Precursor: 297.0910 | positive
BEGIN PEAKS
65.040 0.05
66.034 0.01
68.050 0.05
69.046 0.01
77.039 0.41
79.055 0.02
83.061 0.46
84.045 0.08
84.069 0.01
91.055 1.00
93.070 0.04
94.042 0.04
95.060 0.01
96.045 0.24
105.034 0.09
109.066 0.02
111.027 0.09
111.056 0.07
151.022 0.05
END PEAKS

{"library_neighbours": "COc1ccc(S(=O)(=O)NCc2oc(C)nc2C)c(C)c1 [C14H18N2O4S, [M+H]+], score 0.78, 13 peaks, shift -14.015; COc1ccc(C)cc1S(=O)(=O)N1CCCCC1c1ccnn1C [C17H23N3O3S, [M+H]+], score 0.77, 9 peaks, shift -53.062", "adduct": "[M+H]+", "candidate_formulas": "C13H16N2O4S (+2.2 ppm), C13H17ClN4S (-8.5 ppm), C10H20N2O4S2 (-9.2 ppm); 48 CHNOPSFCl formulas within 10 ppm", "formula": "C13H16N2O4S", "fragments": "111.056 C5H7N2O+; 111.027 C6H7S+; 105.034 C7H5O+; 96.045 C5H6NO+; 91.055 C7H7+; 84.045 C4H6NO+; 83.061 C4H7N2+; 77.039 C6H5+", "diagnostic_ions": "77.039 = phenyl", "groups": "methoxy, sulfonamide, benzene ring", "smiles": "c1(OC)ccc(C)cc1S(=O)(=O)NCc1ocnc1C", "instrument": "Bruker timsTOF Pro 2", "collision_energy": "60 eV", "ccs": "170.0"}
